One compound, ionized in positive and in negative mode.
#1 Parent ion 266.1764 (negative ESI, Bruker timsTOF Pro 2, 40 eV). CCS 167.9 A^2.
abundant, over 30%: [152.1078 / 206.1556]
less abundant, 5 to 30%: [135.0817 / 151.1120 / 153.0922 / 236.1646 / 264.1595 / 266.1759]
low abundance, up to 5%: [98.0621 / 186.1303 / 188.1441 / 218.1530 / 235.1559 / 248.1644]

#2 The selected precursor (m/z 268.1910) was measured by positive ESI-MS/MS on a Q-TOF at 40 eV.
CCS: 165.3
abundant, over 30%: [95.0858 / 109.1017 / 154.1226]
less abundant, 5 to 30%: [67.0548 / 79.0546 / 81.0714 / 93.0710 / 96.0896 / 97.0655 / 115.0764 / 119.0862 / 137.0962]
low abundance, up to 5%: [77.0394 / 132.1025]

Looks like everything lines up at 267.1837 from 266.1764 as [M-H]-; 267.1837 from 268.1910 as [M+H]+ neutral.
- Formula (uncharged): C15H25NO3
- Annotated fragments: from the [M+H]+ precursor, 154.1226 C9H16NO+; 109.1017 C8H13+; 97.0655 C6H9O+; 95.0858 C7H11+; 67.0548 C5H7+
- Predicted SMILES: O=C(CC1CC2CCC1C2)NC1(CO)CCOCC1
